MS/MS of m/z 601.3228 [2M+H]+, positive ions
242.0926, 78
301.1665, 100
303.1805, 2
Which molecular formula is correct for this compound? C16H20N4O2. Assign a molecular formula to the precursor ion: C32H41N8O4+. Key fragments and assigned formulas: 301.1665 C16H21N4O2+, 242.0926 C13H12N3O2+. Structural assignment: CCCNC(=O)c1cccc(C(=O)Nc2c(C)n[nH]c2C)c1. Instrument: Bruker timsTOF Pro 2. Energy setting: 20/40/60 eV combined. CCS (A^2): 273.4.
